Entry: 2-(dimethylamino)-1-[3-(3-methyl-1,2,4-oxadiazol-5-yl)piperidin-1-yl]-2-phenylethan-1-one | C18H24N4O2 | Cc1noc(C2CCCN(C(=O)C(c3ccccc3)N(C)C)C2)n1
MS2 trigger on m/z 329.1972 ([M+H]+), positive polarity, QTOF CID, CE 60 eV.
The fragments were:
S > 30 %: 134.097
M 5–30 %: 91.054	118.065
W ≤ 5 %: 77.038	83.024
Ion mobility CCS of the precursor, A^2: 175.7
